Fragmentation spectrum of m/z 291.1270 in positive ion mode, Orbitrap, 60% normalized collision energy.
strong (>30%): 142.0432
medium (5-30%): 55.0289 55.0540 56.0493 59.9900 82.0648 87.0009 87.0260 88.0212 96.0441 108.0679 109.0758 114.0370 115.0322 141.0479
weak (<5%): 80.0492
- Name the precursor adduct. [M+H]+
- Neutral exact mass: 290.1201
- Which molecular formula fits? C14H18N4OS
- Structure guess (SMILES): n1sc(N2CCC(Oc3ccccn3)CC2)nc1CC
